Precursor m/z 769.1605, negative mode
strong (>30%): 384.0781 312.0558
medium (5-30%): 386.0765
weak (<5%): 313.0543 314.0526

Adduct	[2M-H]-
Neutral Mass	385.0848
Formula	C18H21Cl2NO4
Fragments	384.0781 C18H20Cl2NO4-; 312.0558 C15H16Cl2NO2-
Rdbe	8
Smiles	O=C(O)CCN(C(=O)C1CC1c1ccc(Cl)cc1Cl)C1CCOCC1
Instrument	Bruker timsTOF Pro 2
Collision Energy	40 eV
Ccs	268.8
